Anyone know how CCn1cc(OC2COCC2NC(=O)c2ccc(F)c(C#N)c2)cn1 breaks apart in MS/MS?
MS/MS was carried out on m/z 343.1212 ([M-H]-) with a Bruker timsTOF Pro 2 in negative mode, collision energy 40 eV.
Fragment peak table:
strong [> 30 %]: 120.0257 [C7H3FN-] 119.0363
medium [5–30 %]: 100.0195 [C7H2N-] 185.0552 111.0552 [C5H7N2O-] 201.0449 150.0679 [C7H8N3O-] 222.0918 232.0648 [C12H9FN2O2-]
weak [≤ 5 %]: 231.0557 225.0710
